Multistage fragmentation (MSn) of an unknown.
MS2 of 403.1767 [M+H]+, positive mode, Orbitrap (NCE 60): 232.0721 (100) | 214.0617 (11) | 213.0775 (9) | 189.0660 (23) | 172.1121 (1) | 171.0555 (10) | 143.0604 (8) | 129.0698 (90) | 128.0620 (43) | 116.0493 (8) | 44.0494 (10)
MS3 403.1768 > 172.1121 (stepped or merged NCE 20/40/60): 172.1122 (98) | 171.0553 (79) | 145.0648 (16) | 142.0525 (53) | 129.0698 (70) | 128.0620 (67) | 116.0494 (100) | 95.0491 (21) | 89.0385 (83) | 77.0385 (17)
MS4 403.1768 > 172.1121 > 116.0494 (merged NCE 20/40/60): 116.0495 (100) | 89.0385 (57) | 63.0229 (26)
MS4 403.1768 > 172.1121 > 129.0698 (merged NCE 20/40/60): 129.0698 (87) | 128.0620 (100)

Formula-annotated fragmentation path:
C23H23N4O3+ -(C11H9N3O3)-> C12H14N+ -(C4H8)-> C8H6N+
C23H23N4O3+ -(C11H9N3O3)-> C12H14N+ -(C2H5N)-> C10H9+
Formula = C23H22N4O3
Smiles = C(N)(=O)c1cc(C(=O)N2CCOC3(CCc4ccccc43)C2)nn1-c1ccccc1
